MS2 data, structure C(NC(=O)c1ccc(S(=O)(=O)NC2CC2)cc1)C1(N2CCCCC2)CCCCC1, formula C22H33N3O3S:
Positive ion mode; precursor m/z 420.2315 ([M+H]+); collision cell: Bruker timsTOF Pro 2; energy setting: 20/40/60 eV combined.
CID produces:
86.097 0.27 [C5H12N+], 95.086 0.13 [C7H11+], 104.026 0.06, 121.052 0.02 [C7H7NO+], 160.076 0.06
224.038 0.46 [C10H10NO3S+], 241.065 0.14, 335.144 0.28 [C17H23N2O3S+], 420.233 1.00 [C22H34N3O3S+]
